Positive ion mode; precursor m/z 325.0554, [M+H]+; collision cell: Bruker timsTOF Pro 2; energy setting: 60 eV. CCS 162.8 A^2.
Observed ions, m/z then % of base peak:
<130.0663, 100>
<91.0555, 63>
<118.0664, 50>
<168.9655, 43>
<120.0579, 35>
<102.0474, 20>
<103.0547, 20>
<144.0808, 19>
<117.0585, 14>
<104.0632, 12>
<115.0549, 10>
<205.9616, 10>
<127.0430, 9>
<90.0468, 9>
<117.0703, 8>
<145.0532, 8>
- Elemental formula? C14H17BrN2O2
- Any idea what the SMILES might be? O=C(NC1CC1)N1CCOC(c2ccccc2Br)C1
